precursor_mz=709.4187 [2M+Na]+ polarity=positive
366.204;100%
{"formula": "C21H29NO3", "fragments": "366.204 C21H29NNaO3+", "instrument": "Bruker timsTOF Pro 2", "collision_energy": "40 eV", "ccs": "256.7"}
